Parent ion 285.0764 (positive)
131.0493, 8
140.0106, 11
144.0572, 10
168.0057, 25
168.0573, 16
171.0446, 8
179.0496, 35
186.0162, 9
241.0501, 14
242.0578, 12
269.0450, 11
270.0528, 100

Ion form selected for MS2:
[M+H]+
Which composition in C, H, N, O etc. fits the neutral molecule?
C16H12O5
Any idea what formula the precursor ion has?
C16H13O5+
From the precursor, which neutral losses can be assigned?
CH3 (a methyl radical) to 270.0528
Biosynthetic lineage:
Shikimates and Phenylpropanoids / Flavonoids / Flavones
Substructure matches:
phenol, methoxy, benzene ring
Best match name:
Wogonin
Report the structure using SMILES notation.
c1(=O)cc(-c2ccccc2)oc2c(OC)c(O)cc(O)c12
Instrument:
Orbitrap ID-X
Energy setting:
NCE 60
